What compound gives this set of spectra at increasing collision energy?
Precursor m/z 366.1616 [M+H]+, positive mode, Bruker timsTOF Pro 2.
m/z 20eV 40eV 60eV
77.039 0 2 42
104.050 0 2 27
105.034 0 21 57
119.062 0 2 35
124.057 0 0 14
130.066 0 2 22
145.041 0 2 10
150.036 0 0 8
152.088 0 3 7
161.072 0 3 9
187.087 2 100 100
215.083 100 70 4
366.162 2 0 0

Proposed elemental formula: C21H20FN3O2
Elucidated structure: O=C(CCCc1nnc(-c2ccccc2)o1)N1CCCc2cccc(F)c21
